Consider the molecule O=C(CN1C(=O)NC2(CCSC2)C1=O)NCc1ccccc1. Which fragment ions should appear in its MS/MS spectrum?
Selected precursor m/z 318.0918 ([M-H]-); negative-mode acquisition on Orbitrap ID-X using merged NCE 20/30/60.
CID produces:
41.9982	28
85.0114	8
139.0510	3
161.0716	2
168.0117	3
171.0228	3
185.0382	9
189.0662	9
272.1032	54
275.0852	12
318.0910	100
